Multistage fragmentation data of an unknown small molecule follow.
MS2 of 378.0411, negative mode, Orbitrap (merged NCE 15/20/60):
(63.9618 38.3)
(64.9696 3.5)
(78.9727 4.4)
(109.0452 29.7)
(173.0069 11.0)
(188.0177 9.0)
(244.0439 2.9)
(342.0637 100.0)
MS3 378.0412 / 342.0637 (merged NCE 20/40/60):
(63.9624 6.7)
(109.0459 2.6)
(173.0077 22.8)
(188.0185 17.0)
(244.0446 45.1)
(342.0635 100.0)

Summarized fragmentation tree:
C15H18ClFNO3S2-, minus ClH gives C15H17FNO3S2-
- What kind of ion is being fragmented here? [M+Cl]-
- What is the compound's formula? C15H18FNO3S2
- Molecular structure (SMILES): CC(O)(CNS(=O)(=O)Cc1cccc(F)c1)Cc1ccsc1
